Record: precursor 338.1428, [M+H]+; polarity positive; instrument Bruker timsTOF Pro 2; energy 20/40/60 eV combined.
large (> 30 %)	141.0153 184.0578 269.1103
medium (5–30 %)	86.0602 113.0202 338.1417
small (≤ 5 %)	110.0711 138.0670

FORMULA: C15H17F2N5O2
SMILES: O=C(CCCn1cncn1)NCCNC(=O)c1ccc(F)cc1F
